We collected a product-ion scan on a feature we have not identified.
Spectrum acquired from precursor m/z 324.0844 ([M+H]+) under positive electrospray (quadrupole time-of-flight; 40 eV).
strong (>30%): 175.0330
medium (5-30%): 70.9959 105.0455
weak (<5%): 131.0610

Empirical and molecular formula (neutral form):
C14H17N3O2S2
Molecular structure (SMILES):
O=S1(=O)CCCC1CNCc1csc(-c2ccccn2)n1
Can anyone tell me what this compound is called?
2-[({[2-(pyridin-2-yl)-1,3-thiazol-4-yl]methyl}amino)methyl]-1lambda6-thiolane-1,1-dione
